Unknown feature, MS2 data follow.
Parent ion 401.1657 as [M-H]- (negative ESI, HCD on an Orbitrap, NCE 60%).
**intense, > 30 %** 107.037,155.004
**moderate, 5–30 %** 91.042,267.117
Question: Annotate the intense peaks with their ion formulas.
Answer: 267.117 C13H19N2O2S-, 91.042 C6H5N-
Question: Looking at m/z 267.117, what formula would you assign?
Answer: C13H19N2O2S-
Question: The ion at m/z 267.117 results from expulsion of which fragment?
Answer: C7H6N2O
Question: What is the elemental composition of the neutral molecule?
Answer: C20H26N4O3S
Question: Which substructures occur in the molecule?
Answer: sulfonamide; urea; benzene ring; pyridine; piperidine
Question: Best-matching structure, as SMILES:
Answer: CC1CC(C)CN(S(=O)(=O)c2ccc(NC(=O)NCc3cccnc3)cc2)C1
